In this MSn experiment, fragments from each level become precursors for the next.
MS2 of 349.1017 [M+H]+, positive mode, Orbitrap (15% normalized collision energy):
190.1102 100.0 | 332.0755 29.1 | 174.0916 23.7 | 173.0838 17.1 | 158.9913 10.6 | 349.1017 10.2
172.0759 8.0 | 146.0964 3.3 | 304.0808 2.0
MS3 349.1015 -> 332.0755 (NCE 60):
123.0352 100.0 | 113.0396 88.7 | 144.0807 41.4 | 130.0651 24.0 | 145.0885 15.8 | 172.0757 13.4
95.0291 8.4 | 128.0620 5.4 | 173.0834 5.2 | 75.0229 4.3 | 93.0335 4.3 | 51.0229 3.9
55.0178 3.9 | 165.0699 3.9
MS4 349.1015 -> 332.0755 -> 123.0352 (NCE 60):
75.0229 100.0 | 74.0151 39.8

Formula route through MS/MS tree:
C17H18FN2O3S+ -(H3N)-> C17H15FNO3S+ -(C14H6FO)-> C3H9NO2S+
Q: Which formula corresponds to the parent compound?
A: C17H17FN2O3S
Q: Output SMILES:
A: c1cccc(C2NC(=O)CCC2NS(=O)(=O)c2ccc(F)cc2)c1
Q: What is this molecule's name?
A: rac-4-fluoro-N-[(2R,3S)-6-oxo-2-phenylpiperidin-3-yl]benzene-1-sulfonamide
